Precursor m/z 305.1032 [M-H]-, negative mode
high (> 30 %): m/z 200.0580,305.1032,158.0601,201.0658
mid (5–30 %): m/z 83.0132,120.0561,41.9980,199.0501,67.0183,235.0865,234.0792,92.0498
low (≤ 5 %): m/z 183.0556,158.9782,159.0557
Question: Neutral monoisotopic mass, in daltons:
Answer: 306.1117
Question: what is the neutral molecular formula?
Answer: C17H14N4O2
Question: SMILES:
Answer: Cc1onc(-c2ccccc2)c1C(=O)NN=Cc1ccncc1
Question: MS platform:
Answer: Orbitrap ID-X
Question: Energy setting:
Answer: NCE 30
